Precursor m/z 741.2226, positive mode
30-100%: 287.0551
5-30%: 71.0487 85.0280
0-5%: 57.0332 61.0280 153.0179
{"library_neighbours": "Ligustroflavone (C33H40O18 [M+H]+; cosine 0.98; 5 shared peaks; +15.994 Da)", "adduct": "[M+H]+", "formula": "C33H40O19", "precursor_ion": "C33H41O19+", "fragments": "287.0551 C15H11O6+; 85.0280 C4H5O2+; 71.0487 C4H7O+", "np_class": "Shikimates and Phenylpropanoids > Flavonoids", "name": "Robinin", "smiles": "CC1OC(OCC2OC(Oc3c(-c4ccc(O)cc4)oc4cc(OC5OC(C)C(O)C(O)C5O)cc(O)c4c3=O)C(O)C(O)C2O)C(O)C(O)C1O", "reported_from": "Melilotus officinalis, Phaseolus vulgaris, Oxytropis muricata, Melilotus albus and 12 more", "instrument": "Orbitrap ID-X", "collision_energy": "NCE 60"}
